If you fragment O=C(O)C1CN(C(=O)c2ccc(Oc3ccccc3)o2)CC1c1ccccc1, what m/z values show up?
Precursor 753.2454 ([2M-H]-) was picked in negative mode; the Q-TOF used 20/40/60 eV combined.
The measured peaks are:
# tall (above 30% of base peak)
376.120
# medium (5-30%)
117.071 202.051
# short (below 5%)
332.129
